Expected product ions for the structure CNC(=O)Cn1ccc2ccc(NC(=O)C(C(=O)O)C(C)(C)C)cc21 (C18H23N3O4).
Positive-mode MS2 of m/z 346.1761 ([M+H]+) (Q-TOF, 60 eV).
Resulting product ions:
major, above 30% of base peak: [128.050 [C9H6N+]; 145.076 [C9H9N2+]; 195.056; 213.066 [C12H9N2O2+]]
moderate, 5-30%: [167.061 [C11H7N2+]; 171.056 [C10H7N2O+]; 185.071 [C11H9N2O+]; 186.079 [C11H10N2O+]]
